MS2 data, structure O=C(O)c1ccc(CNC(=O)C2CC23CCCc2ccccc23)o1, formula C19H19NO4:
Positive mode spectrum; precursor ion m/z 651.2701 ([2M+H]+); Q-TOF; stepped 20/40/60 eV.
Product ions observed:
326.1401 100 C19H20NO4+
185.0961 47 C13H13O+
125.0231 21 C6H5O3+
308.1242 9
125.0276 7
109.0273 4 C6H5O2+
97.0300 3 C5H5O2+
165.0692 3 C13H9+
201.1175 3 C13H15NO+
